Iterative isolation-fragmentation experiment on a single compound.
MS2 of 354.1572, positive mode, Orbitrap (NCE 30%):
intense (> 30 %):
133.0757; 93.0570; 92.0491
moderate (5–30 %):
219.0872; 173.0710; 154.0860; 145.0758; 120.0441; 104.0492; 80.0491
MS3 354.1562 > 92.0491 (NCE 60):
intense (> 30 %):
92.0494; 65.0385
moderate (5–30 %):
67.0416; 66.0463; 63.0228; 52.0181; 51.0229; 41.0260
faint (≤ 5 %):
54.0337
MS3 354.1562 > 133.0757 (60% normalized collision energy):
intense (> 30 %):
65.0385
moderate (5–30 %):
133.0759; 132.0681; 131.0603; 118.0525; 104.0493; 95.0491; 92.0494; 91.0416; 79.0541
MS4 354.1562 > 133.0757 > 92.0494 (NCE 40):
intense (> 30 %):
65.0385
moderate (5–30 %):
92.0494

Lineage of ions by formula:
C18H20N5O3+ -(C12H14N4O3)-> C6H6N+
Adduct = [M+H]+
Formula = C18H19N5O3
Smiles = COc1cc(NC(=O)c2nnn(Cc3ccncc3)c2C)cc(OC)c1
